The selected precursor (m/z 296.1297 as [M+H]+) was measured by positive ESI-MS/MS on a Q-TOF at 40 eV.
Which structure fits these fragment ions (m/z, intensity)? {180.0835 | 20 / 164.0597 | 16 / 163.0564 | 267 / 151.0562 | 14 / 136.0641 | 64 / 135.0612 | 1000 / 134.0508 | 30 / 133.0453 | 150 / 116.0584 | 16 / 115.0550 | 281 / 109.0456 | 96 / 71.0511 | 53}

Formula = C15H18FNO4
Groups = carboxylic acid; amide; benzene ring; aryl fluoride
Smiles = O=C(O)C(CNC(=O)C1CCCO1)Cc1cccc(F)c1
